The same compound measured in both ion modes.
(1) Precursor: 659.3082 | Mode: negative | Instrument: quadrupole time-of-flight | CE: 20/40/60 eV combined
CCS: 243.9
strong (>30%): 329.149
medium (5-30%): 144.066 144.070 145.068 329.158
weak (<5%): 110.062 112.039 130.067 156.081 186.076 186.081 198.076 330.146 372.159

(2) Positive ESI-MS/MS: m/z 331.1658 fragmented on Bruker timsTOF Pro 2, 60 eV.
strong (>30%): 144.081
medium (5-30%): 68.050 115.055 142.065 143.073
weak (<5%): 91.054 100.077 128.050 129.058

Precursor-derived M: 330.1577 from 659.3082 as [2M-H]-; 330.1585 from 331.1658 as [M+H]+.
- Suggest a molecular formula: C18H22N2O4
- What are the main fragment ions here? from the [2M-H]- precursor, 186.081 C11H10N2O-; 130.067 C9H8N-
- Candidate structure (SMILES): C1C(OC)CC(C(=O)O)N1C(=O)CCc1c[nH]c2c(C)cccc12
